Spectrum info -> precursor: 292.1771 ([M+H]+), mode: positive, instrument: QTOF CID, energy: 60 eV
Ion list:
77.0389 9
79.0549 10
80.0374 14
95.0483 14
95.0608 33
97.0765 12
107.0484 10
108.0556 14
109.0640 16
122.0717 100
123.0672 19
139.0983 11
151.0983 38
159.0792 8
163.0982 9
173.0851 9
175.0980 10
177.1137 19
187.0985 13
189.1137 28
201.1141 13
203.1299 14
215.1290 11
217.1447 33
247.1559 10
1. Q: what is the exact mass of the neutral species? 291.1695
2. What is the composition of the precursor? C14H22N5O2+
3. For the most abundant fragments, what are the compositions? 151.0983 C7H11N4+, 122.0717 C6H8N3+, 95.0608 C5H7N2+
4. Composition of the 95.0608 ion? C5H7N2+
5. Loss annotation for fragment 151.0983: C7H11NO2
6. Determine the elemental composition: C14H21N5O2
7. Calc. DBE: 7
8. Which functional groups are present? amide, aniline nitrogen, pyrrolidine, pyrimidine
9. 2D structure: CN(C)c1nccc(N2CC3COCCC3(C(N)=O)C2)n1
